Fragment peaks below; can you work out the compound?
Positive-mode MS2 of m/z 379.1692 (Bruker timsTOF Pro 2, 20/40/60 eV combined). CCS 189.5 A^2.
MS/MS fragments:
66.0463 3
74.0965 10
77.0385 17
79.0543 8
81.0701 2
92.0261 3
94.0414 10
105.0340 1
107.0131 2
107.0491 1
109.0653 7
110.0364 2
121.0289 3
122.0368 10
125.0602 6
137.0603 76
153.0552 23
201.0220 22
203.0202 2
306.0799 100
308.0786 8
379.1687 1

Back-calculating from [M+H]+, 379.1692 - 1.0073 yields a neutral mass of 378.1619 Da.
Even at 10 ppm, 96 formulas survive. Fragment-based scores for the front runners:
C12H26N8O2S2 -0.2 ppm, 97%
C19H26N2O4S +1.6 ppm, 97%
C11H22N8O7 +2.1 ppm, 97%
Candidates C19H26N2O4S and C11H22N8O7 explain the spectrum equally; C19H26N2O4S is correct (+1.6 ppm, RDBE 8).
Observed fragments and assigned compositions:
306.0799 C15H16NO4S+, loss of diethylamine (C4H11N)
201.0220 C8H9O4S+, loss of C11H18N2
137.0603 C8H9O2+, loss of C11H18N2O2S
122.0368 C7H6O2+, loss of C12H21N2O2S
109.0653 C7H9O+, loss of C12H18N2O3S
94.0414 C6H6O+, loss of C13H21N2O3S
79.0543 C6H7+, loss of C13H20N2O4S
77.0385 C6H5+, loss of C13H22N2O4S; phenyl
74.0965 C4H12N+, loss of C15H15NO4S
Fragment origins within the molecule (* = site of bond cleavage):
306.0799 *Cc1ccc(NS(=O)(=O)c2ccc(OC)c(OC)c2)cc1
201.0220 *S(=O)(=O)c1ccc(OC)c(OC)c1
137.0603 *c1ccc(OC)c(OC)c1
79.0543 *c1ccc(*)cc1
Verdict: N-{4-[(diethylamino)methyl]phenyl}-3,4-dimethoxybenzene-1-sulfonamide, formula C19H26N2O4S, SMILES CCN(CC)Cc1ccc(NS(=O)(=O)c2ccc(OC)c(OC)c2)cc1.
